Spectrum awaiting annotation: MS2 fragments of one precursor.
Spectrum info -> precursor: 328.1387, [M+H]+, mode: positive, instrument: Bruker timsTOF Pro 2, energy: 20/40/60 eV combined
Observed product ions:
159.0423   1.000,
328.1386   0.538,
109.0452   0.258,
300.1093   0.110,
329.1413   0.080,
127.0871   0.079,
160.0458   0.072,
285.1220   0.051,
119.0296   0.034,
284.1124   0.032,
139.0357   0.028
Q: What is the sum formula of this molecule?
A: C14H16F3N5O
Q: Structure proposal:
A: FC(F)(F)c1ccc(Cn2nnnc2N2CCCOCC2)cc1
